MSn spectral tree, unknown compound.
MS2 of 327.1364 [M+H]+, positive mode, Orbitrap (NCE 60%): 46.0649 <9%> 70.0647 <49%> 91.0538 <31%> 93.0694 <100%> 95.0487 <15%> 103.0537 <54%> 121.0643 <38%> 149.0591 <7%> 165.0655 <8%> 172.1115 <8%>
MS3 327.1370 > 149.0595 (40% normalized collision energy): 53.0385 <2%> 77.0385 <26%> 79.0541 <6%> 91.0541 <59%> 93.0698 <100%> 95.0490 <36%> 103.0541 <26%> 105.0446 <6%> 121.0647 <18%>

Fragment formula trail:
C15H23N2O4S+ -(C6H14N2O2S)-> C9H9O2+
Formula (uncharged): C15H22N2O4S
Tentative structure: S(=O)(=O)(NCC)C1CCN(C(C(=O)O)c2ccccc2C)C1
